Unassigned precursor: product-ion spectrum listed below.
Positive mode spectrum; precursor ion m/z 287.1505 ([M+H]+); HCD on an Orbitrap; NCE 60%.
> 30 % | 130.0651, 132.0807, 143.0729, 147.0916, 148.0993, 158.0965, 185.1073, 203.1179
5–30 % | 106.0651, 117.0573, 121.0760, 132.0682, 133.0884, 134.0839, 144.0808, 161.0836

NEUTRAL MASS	286.1430
PRECURSOR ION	C15H19N4O2+
FRAGMENTS	203.1179 C12H15N2O+; 185.1073 C12H13N2+; 148.0993 C9H12N2+; 147.0916 C9H11N2+; 132.0807 C9H10N+
FORMULA	C15H18N4O2
RDBE	9
GROUPS	lactam, aniline nitrogen, benzene ring
SMILES	c1cc2c(cc1NC(C)c1nc(C)no1)CCCC(=O)N2
